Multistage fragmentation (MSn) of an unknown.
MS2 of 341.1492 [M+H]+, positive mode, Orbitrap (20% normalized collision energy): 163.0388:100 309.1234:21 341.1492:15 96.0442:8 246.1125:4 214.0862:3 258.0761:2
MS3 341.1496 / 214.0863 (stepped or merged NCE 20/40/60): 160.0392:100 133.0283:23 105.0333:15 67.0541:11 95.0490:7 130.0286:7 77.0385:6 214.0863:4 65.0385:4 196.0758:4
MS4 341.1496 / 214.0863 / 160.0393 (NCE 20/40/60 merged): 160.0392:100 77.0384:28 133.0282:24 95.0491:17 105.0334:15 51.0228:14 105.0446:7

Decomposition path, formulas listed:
C19H21N2O4+, minus C6H9NO2 gives C13H12NO2+, minus C4H6 gives C9H6NO2+
Q: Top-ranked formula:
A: C19H20N2O4
Q: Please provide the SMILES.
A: COC(=O)c1ccccc1C(=O)N1CCC(Oc2cccnc2)CC1
Q: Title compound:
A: methyl 2-[4-(pyridin-3-yloxy)piperidine-1-carbonyl]benzoate
